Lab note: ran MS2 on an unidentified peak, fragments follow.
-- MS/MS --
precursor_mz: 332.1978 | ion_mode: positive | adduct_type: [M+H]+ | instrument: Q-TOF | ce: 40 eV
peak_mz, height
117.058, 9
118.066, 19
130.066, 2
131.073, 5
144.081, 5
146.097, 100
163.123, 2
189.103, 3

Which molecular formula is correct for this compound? C18H25N3O3
Substructures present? carboxylic acid; urea; pyridine
Suggested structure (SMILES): O=C(NC1CCC(C(=O)O)CC1)NC(c1ccccn1)C1CCC1
